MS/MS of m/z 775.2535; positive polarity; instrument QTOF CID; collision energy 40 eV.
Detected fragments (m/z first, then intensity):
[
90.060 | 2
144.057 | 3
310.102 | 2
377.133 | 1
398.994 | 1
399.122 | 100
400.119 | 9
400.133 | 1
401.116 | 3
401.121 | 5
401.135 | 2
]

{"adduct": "[2M+Na]+", "neutral_mass": "376.1318", "formula": "C16H20N6O3S", "smiles": "CCN1CCN(S(=O)(=O)c2cnc3onc(C)c3c2)CC1c1ncc[nH]1"}
